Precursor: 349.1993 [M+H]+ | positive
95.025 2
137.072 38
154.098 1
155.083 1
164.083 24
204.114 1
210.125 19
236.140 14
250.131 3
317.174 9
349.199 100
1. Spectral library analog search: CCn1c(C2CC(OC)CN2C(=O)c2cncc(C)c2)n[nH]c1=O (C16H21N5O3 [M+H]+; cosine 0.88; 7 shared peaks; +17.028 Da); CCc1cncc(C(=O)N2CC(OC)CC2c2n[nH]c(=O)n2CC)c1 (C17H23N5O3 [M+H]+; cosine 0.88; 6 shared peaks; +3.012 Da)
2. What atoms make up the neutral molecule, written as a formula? C16H24N6O3
3. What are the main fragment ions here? 317.174 C15H21N6O2+; 236.140 C12H18N3O2+; 210.125 C10H16N3O2+; 164.083 C8H10N3O+; 137.072 C7H9N2O+
4. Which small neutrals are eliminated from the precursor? CH4O (methanol) to 317.174
5. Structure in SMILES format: CCn1c(C2CC(OC)CN2C(=O)c2cn(C(C)C)cn2)n[nH]c1=O
6. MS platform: Bruker timsTOF Pro 2
7. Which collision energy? 20 eV
8. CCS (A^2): 185.5
